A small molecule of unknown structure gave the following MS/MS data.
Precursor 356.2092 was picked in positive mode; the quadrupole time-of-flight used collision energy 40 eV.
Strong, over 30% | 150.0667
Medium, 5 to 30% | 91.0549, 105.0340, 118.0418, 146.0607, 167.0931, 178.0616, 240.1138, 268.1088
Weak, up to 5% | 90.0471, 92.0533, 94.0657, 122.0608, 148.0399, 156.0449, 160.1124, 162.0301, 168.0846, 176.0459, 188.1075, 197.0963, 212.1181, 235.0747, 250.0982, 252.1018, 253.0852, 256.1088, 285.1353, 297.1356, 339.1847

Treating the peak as [M+H]+ leaves a neutral of 356.2092 - 1.0073 = 355.2019 Da.
Tolerance 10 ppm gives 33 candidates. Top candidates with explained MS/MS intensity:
C16H26FN5O3 -0.1 ppm, 67%
C17H30N3O3P -1.6 ppm, 64%
C19H25N5O2 +3.1 ppm, 90%
C14H26ClN9 +5.5 ppm, 60%
C16H29N5O2S -6.4 ppm, 69%
best_formula=C19H25N5O2 ppm_error=+3.1 rdbe=10
So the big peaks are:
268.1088 C15H14N3O2+, loss of C4H12N2
240.1138 C14H14N3O+, loss of C5H12N2O
178.0616 C8H8N3O2+, loss of C11H18N2
167.0931 C7H11N4O+, loss of C12H15NO
150.0667 C7H8N3O+, loss of C12H18N2O
146.0607 C9H8NO+, loss of C10H18N4O
118.0418 C6H4N3+, loss of C13H22N2O2
105.0340 C7H5O+, loss of C12H21N5O; benzoyl
91.0549 C7H7+, loss of C12H19N5O2; benzyl/tropylium
Our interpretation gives 4-(4-{[methyl(prop-2-en-1-yl)amino]methyl}benzamido)-3-(propan-2-yl)-1H-pyrazole-5-carboxamide (C19H25N5O2): C=CCN(C)Cc1ccc(C(=O)Nc2c(C(C)C)n[nH]c2C(N)=O)cc1
